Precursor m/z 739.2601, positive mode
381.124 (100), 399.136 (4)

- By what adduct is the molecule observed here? [2M+Na]+
- Anyone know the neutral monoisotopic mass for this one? 358.1351
- Formula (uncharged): C19H22N2O3S
- Which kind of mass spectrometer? Bruker timsTOF Pro 2
- CE: 40 eV
- Collision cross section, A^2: 249.3
